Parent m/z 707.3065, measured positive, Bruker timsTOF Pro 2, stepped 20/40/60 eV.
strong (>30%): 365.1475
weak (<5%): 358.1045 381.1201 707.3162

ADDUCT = [2M+Na]+
FORMULA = C19H22N2O4
FRAGMENTS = 365.1475 C19H22N2NaO4+
